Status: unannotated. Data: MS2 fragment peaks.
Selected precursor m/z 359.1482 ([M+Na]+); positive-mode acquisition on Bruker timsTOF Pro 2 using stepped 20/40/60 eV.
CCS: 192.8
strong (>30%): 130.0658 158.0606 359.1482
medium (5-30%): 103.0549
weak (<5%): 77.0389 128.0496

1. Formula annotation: C19H20N4O2
2. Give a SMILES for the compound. O=C(c1cccc2c1ccn2C)N1CCCC1c1noc(C2CC2)n1
